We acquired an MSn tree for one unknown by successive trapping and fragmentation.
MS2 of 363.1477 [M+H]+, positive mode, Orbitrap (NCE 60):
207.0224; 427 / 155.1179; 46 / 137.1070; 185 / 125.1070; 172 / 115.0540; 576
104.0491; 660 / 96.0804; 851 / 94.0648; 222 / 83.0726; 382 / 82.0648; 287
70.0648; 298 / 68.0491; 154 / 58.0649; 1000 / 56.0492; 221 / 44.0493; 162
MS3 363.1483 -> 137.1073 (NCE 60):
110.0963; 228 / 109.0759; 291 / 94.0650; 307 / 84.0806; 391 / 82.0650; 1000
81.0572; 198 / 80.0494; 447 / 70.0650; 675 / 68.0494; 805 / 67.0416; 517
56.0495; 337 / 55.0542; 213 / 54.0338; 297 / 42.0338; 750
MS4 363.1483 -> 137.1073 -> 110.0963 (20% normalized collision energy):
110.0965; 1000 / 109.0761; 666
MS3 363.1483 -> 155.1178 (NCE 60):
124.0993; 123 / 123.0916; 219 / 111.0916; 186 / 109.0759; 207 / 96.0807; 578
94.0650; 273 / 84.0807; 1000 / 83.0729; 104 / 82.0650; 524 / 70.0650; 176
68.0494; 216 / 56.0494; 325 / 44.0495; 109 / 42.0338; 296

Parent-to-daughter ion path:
C17H23N4O3S+ -(C9H10N2O3S)-> C8H13N2+ -(CHN)-> C7H12N+
C17H23N4O3S+ -(C9H8N2O2S)-> C8H15N2O+
Formula	C17H22N4O3S
Smiles	c1cccc(-n2cc(S(=O)(=O)N3CCOC4CCN(C)CC43)cn2)c1
